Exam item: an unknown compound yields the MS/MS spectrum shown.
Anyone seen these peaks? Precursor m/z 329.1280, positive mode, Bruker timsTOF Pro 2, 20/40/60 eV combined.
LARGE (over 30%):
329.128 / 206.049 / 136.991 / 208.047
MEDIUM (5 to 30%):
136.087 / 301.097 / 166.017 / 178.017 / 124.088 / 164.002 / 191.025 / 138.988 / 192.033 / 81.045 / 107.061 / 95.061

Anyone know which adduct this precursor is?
[M+H]+
Characteristic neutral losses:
C2H4 (ethylene) to 301.097
Which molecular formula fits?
C16H17ClN6
Structural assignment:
CN(Cc1ncccn1)C1CCN(c2ncc(C#N)cc2Cl)C1
